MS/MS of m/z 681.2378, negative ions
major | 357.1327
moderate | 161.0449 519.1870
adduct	[M-H]-
neutral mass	682.2473
formula	C32H42O16
np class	Shikimates and Phenylpropanoids > Lignans
smiles	COc1cc(C2OCC3C(c4ccc(OC5OC(CO)C(O)C(O)C5O)c(OC)c4)OCC23)ccc1OC1OC(CO)C(O)C(O)C1O
name	Pinoresinol diglucoside
reported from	Eucommia ulmoides, Sedum sarmentosum, Eleutherococcus senticosus
instrument	Orbitrap ID-X
collision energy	NCE 20%
